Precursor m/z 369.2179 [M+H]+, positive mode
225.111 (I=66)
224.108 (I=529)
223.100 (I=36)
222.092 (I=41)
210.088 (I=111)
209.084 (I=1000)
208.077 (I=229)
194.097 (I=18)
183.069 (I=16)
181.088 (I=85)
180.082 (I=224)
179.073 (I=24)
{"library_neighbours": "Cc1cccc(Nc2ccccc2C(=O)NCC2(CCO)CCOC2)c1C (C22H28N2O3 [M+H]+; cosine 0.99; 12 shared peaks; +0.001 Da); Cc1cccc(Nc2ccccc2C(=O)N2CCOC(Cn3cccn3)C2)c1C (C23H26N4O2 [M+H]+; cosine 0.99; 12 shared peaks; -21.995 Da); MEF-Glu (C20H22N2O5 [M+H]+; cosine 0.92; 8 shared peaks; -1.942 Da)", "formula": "C22H28N2O3", "fragments": "224.108 C15H14NO+; 222.092 C15H12NO+; 209.084 C14H11NO+; 208.077 C14H10NO+; 180.082 C13H10N+", "smiles": "Cc1cccc(Nc2ccccc2C(=O)NCC2(CO)CCOCC2)c1C", "instrument": "Bruker timsTOF Pro 2", "collision_energy": "60 eV", "ccs": "195.5"}
